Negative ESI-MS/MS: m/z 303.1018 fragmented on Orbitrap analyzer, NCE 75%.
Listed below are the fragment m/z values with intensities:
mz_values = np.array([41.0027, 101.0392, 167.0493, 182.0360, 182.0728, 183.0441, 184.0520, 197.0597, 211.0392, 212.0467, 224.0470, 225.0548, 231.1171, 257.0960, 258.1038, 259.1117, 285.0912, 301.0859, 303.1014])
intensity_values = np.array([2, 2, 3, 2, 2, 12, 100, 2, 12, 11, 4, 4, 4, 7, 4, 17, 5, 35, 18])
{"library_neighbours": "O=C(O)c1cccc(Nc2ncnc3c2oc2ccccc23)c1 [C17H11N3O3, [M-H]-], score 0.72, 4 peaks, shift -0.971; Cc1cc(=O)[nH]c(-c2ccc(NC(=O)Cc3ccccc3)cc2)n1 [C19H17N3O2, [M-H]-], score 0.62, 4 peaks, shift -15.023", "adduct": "[M-H]-", "neutral_mass": "304.1099", "formula": "C20H16O3", "fragments": "259.1117 C19H15O-; 212.0467 C13H8O3-; 211.0392 C13H7O3-; 184.0520 C12H8O2-; 183.0441 C12H7O2-", "smiles": "O=C1CCc2cccc3c(O)c(Cc4ccccc4)c(O)c1c23"}
